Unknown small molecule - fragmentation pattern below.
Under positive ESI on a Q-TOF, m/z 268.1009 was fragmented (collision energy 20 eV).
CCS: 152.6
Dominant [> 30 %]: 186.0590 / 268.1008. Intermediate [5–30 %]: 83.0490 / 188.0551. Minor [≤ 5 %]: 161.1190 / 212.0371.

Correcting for [M+H]+, the parent compound comes out at 268.1009 - 1.0073 = 267.0936 Da.
Mass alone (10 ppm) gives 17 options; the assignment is C13H17NO3S, error +2.7 ppm, RDBE 6.
Fragment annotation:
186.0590 C8H12NO2S+, loss of C5H6O
83.0490 C5H7O+, loss of C8H11NO2S
Output: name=N-(2-methanesulfonylphenyl)-N-methylpent-4-enamide; formula=C13H17NO3S; smiles=C=CCCC(=O)N(C)c1ccccc1S(C)(=O)=O
